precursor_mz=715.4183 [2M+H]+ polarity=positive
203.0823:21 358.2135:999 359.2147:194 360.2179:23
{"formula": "C20H27N3O3", "fragments": "358.2135 C20H28N3O3+", "rdbe": "9", "name": "8-[3-(cyclopropylmethoxy)piperidine-1-carbonyl]-5-methyl-2,3,4,5-tetrahydro-1H-1,5-benzodiazepin-2-one", "smiles": "CN1CCC(=O)Nc2cc(C(=O)N3CCCC(OCC4CC4)C3)ccc21", "instrument": "Bruker timsTOF Pro 2", "collision_energy": "20 eV", "ccs": "261.2"}
